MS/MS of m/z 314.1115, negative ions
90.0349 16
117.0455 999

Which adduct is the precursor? [M-H]-
Formula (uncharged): C17H15F2N3O
Deduce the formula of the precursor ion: C17H14F2N3O-
What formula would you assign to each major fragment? 117.0455 C7H5N2-
What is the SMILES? CC(Cn1ncc2ccccc21)C(=O)Nc1ccc(F)cc1F
MS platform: Bruker timsTOF Pro 2
CE: 60 eV
CCS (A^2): 172.0
